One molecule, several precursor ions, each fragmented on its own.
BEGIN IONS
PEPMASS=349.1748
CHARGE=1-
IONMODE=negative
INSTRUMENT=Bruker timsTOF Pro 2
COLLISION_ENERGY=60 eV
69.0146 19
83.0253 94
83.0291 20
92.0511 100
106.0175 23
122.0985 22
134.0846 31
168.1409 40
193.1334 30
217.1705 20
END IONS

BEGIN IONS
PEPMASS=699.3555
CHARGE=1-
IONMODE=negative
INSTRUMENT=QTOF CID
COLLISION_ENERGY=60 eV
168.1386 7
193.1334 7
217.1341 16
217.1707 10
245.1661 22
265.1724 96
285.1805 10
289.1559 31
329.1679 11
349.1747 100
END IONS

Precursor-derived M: 350.1821 from 349.1748 as [M-H]-; 350.1814 from 699.3555 as [2M-H]-.
1. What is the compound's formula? C16H25F3N2O3
2. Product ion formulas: from the [2M-H]- precursor, 349.1747 C16H24F3N2O3-, 289.1559 C16H21N2O3-, 265.1724 C15H22FN2O-, 245.1661 C15H21N2O-, 217.1341 C13H17N2O-
3. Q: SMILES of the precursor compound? O=C(CN1CC(C(=O)O)C(C(F)(F)F)C1)NCCC1CCCCC1
